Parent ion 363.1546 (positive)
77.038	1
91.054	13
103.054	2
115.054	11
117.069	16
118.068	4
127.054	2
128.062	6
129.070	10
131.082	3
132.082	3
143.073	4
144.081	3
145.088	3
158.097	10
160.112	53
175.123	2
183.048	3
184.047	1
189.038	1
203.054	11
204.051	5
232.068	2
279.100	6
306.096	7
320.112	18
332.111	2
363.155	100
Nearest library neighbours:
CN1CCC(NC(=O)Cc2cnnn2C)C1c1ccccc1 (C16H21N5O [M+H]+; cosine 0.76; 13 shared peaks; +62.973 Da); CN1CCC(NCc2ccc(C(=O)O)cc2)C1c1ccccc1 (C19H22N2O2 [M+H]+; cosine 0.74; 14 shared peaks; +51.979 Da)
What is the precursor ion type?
[M+H]+
Which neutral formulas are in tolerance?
C17H17F3N6 (+1.8 ppm), C24H20F2O (-2.5 ppm), C11H28ClN4O5P (-3.5 ppm); 93 CHNOPSFCl formulas within 10 ppm
What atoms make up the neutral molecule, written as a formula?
C17H17F3N6
Diagnostic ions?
91.054 = benzyl/tropylium
Propose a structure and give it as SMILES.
CN1CCC(Nc2cc(C(F)(F)F)nc3ncnn23)C1c1ccccc1
Instrument:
Bruker timsTOF Pro 2
CE:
20/40/60 eV combined
CCS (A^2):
185.6
